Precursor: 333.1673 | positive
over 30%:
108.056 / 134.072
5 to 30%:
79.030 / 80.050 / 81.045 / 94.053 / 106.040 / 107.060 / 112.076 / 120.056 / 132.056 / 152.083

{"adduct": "[M+H]+", "formula": "C15H20N6O3", "precursor_ion": "C15H21N6O3+", "fragments": "152.083 C7H10N3O+; 134.072 C7H8N3+; 120.056 C6H6N3+; 108.056 C5H6N3+; 107.060 C6H7N2+; 81.045 C4H5N2+; 80.050 C5H6N+; 79.030 C4H3N2+", "groups": "amide; tertiary amine; morpholine", "smiles": "Cc1cc(NC(=O)CN2CCOC(CNc3cccnn3)C2)no1", "instrument": "Bruker timsTOF Pro 2", "collision_energy": "60 eV", "ccs": "177.3"}
